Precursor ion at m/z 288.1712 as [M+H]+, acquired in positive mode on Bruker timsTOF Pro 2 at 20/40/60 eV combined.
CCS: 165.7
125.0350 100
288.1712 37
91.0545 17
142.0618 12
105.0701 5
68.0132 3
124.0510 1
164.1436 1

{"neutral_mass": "287.1634", "candidate_formulas": "C16H21N3O2 (+1.9 ppm), C14H26NO3P (-3.9 ppm), C15H26ClNO2 (-4.5 ppm); 14 CHNOPSFCl formulas within 10 ppm", "formula": "C16H21N3O2", "fragments": "142.0618 C5H8N3O2+; 125.0350 C5H5N2O2+; 91.0545 C7H7+", "diagnostic_ions": "91.0545 = benzyl/tropylium", "name": "N-(2,2-dimethyl-3-phenylpropyl)-5-hydroxy-1-methyl-1H-pyrazole-3-carboxamide", "smiles": "Cn1nc(C(=O)NCC(C)(C)Cc2ccccc2)cc1O"}
